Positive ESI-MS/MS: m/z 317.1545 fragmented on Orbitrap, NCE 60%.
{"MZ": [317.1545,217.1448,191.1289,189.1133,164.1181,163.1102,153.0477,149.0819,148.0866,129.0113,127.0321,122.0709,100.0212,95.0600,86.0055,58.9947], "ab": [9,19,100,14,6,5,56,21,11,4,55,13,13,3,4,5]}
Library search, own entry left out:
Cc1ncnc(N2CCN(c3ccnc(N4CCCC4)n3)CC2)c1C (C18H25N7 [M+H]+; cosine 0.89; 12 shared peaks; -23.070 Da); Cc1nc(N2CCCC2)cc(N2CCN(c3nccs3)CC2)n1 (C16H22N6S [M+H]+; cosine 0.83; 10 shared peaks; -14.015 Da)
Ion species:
[M+H]+
Neutral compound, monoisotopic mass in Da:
316.1470
Possible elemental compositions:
C17H23F3S (-0.1 ppm), C15H20N6S (+0.7 ppm), C14H24F4OS (-3.7 ppm), C16H22F2O4 (-4.4 ppm), C14H24N2O4S (+4.9 ppm); 20 CHNOPSFCl formulas within 5 ppm
Formula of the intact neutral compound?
C15H20N6S
Determine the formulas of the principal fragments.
217.1448 C12H17N4+, 191.1289 C10H15N4+, 189.1133 C10H13N4+, 153.0477 C7H9N2S+, 149.0819 C7H9N4+, 148.0866 C8H10N3+, 127.0321 C5H7N2S+, 122.0709 C6H8N3+
Structure, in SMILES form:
c1cc(N2CCN(c3nccs3)CC2)nc(N2CCCC2)n1
